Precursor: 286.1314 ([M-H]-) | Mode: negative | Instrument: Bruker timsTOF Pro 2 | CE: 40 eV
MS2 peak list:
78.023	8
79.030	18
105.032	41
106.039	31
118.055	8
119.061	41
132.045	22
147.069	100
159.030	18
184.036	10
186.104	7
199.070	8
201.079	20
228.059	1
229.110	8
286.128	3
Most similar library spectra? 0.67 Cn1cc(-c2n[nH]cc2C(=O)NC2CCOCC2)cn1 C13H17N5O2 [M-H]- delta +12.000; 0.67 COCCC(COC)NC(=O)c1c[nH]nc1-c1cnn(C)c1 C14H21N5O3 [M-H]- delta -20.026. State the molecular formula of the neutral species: C14H17N5O2. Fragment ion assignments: 201.079 C10H9N4O-; 159.030 C7H3N4O-; 147.069 C7H7N4-; 79.030 C4H3N2-; 78.023 C4H2N2-. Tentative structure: Cc1n[nH]c2ncc(NC(=O)C3CCN(C)C(=O)C3)cc12.
